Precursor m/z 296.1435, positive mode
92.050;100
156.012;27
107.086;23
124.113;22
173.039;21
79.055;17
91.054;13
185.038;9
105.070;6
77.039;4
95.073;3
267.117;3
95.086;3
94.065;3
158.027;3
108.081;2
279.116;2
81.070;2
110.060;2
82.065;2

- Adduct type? [M+H]+
- Formulas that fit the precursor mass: C14H21N3O2S (+2.6 ppm), C12H23FNO4P (+4.6 ppm), C15H22NO3P (+8.4 ppm), C9H19F2N7S (-9.6 ppm); 22 CHNOPSFCl formulas within 10 ppm
- Which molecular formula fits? C14H21N3O2S
- MS2 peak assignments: 156.012 C6H6NO2S+, 124.113 C8H14N+, 107.086 C8H11+, 92.050 C6H6N+, 79.055 C6H7+
- Key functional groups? primary amine; sulfonamide; pyridine; piperidine
- Which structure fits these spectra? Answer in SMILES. S(=O)(=O)(c1ccc(C)nc1)N1CC2CCC1(CN)CC2
- Give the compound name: 1-{2-[(6-methylpyridin-3-yl)sulfonyl]-2-azabicyclo[2.2.2]octan-1-yl}methanamine
- MS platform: Bruker timsTOF Pro 2
- Energy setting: 40 eV
- CCS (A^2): 167.5
